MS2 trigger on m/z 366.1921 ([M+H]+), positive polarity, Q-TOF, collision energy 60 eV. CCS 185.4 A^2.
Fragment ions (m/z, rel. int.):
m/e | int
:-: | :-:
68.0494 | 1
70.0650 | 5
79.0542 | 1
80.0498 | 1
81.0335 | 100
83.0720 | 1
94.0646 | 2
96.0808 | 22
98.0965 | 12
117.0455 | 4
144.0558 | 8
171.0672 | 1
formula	C20H23N5O2
smiles	o1cccc1CN(C(=O)c1cccc(-n2cccn2)n1)C1CCN(C)CC1
